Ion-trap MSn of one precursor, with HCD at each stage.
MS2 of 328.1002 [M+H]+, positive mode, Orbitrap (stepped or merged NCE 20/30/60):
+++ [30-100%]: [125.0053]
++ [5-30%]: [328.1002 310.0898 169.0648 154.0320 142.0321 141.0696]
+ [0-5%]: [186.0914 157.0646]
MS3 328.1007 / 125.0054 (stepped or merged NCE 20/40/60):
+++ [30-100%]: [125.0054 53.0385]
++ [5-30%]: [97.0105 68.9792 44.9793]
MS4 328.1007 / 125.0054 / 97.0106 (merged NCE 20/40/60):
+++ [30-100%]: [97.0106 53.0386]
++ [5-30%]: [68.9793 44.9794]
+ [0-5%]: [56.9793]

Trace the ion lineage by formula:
C18H18NO3S+, minus C12H13NO2 gives C6H5OS+, minus CO gives C5H5S+
Formula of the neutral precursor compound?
C18H17NO3S
Best-matching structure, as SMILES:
Cc1csc(C(=O)N2CCC3(CC2)OC(=O)c2ccccc23)c1
